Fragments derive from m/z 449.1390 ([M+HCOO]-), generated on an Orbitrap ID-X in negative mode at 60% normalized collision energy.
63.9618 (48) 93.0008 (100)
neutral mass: 404.1406
candidate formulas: C20H24N2O5S (+0.5 ppm), C19H26ClFO6 (+1.5 ppm), C11H24ClF2N8O2P (-2.1 ppm); 81 CHNOPSFCl formulas within 5 ppm
formula: C20H24N2O5S
groups: amide; methoxy; aniline nitrogen; sulfonamide; benzene ring
smiles: c1(NC(=O)COc2ccccc2OC)ccc2c(c1)CCCN2S(=O)(=O)CC
name: N-[1-(ethanesulfonyl)-1,2,3,4-tetrahydroquinolin-6-yl]-2-(2-methoxyphenoxy)acetamide
